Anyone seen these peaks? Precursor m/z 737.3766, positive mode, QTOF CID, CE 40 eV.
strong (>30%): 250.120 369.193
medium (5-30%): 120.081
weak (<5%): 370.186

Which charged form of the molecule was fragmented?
[2M+H]+
Anyone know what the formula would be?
C20H24N4O3
Ion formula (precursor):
C40H49N8O6+
Note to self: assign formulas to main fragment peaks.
369.193 C20H25N4O3+; 250.120 C12H16N3O3+; 120.081 C8H10N+
Proposed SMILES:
O=C(Nc1cc(C2CCOCC2)[nH]n1)C1CC(=O)N(Cc2ccccc2)C1
